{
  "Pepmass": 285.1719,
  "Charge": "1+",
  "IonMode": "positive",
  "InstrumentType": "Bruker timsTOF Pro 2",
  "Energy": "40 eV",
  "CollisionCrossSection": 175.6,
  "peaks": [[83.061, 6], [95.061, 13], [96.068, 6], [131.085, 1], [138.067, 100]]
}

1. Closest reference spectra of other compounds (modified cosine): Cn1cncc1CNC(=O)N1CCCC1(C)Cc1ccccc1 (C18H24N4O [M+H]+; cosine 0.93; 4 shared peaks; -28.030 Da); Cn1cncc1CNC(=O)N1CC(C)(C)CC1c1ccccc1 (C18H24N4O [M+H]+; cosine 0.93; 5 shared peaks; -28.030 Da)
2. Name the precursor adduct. [M+H]+
3. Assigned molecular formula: C16H20N4O
4. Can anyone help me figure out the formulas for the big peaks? 138.067 C6H8N3O+, 96.068 C5H8N2+, 95.061 C5H7N2+, 83.061 C4H7N2+
5. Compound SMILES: Cn1cncc1CNC(=O)N1CCC(c2ccccc2)C1
